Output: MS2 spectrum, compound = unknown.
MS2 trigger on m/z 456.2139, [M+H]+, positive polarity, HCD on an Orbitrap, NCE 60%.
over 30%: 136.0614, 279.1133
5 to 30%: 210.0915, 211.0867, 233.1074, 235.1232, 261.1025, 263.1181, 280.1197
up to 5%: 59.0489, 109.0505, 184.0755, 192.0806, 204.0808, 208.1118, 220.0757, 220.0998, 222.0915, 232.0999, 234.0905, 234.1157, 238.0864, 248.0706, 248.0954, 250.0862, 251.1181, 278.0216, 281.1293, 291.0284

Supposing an [M+H]+ ion, M works out to 456.2139 - 1.0073 = 455.2066 Da.
Within 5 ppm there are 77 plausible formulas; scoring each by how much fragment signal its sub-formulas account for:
C22H29ClF3N5 +0.6 ppm, 88%
C25H25N7O2 -0.8 ppm, 99%
C18H30F4N5O2P -1.5 ppm, 91%
Looks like C25H25N7O2 is the answer: fragments fit, -0.8 ppm, RDBE 17.
Product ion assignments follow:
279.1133 C17H15N2O2+, loss of C8H11N5
263.1181 C17H15N2O+, loss of C8H11N5O
261.1025 C17H13N2O+, loss of C8H13N5O
235.1232 C16H15N2+, loss of C9H11N5O2
233.1074 C16H13N2+, loss of C9H13N5O2
210.0915 C14H12NO+, loss of C11H14N6O
136.0614 C5H6N5+, loss of C20H20N2O2
Bond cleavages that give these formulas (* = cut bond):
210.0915 *c1cccc2cc(C(*)C)n(C(C)C)c(=O)c12
136.0614 *Nc1ncnc(N)c1C#N
What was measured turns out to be CC(Nc1ncnc(N)c1C#N)c1cc2cccc(-c3ccc(=O)n(C)c3)c2c(=O)n1C(C)C, i.e. C25H25N7O2.
